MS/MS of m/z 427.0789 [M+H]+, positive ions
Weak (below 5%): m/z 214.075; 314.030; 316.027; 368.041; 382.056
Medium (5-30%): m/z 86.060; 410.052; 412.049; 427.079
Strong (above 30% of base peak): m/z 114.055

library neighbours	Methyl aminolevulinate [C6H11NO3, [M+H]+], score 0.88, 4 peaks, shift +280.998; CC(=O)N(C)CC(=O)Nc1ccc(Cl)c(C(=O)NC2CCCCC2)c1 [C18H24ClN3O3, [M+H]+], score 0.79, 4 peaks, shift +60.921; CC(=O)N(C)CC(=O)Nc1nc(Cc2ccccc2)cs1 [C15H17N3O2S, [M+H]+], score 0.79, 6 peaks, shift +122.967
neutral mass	426.0707
candidate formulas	C18H14ClF3N4O3 (+2.3 ppm), C13H29Cl2N2O3PS2 (-4.2 ppm), C15H23O10PS (-7.8 ppm), C23H12FN4O2P (+8.1 ppm); 307 CHNOPSFCl formulas within 10 ppm
formula	C18H14ClF3N4O3
fragments	410.052 C18H12ClF3N3O3+, 314.030 C13H8ClF3N3O+, 86.060 C4H8NO+
rdbe	12
groups	amide; benzene ring; pyridine; trifluoromethyl; aryl chloride
smiles	NC(=O)CCCc1nc(-c2ccc(Oc3ncc(C(F)(F)F)cc3Cl)cc2)no1
instrument	Bruker timsTOF Pro 2
collision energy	20 eV
ccs	204.4
